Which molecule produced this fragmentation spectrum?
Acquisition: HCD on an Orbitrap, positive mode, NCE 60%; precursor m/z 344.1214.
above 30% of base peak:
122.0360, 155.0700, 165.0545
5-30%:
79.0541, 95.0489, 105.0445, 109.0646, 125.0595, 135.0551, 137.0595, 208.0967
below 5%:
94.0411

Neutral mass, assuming [M+H]+: 344.1214 - 1.0073 = 343.1141 Da.
Mass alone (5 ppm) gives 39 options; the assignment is C15H16F3N3O3, error -0.7 ppm, RDBE 8.
Sub-formulas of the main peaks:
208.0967 C11H14NO3+, loss of C4H3F3N2
165.0545 C9H9O3+, loss of C6H8F3N3
137.0595 C8H9O2+, loss of C7H8F3N3O
125.0595 C7H9O2+, loss of C8H8F3N3O
109.0646 C7H9O+, loss of C8H8F3N3O2
95.0489 C6H7O+, loss of C9H10F3N3O2
79.0541 C6H7+, loss of C9H10F3N3O3
Structure: COc1cc(OC)cc(C(=O)NCCn2ccc(C(F)(F)F)n2)c1 (C15H16F3N3O3).
